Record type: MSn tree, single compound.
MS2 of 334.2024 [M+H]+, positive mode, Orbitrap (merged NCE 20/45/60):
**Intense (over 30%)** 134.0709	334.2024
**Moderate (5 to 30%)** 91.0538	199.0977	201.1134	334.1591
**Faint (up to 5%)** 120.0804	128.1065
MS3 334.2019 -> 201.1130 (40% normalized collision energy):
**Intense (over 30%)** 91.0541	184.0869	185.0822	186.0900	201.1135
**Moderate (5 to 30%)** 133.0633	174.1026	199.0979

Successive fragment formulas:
C20H24N5+ -(C9H11N)-> C11H13N4+
Question: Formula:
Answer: C20H23N5
Question: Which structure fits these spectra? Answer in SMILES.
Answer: Cc1cc2ncnc(N3CC4CN(Cc5ccccc5)CC4C3)c2[nH]1
Question: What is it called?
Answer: 2-benzyl-5-{6-methyl-5H-pyrrolo[3,2-d]pyrimidin-4-yl}-octahydropyrrolo[3,4-c]pyrrole
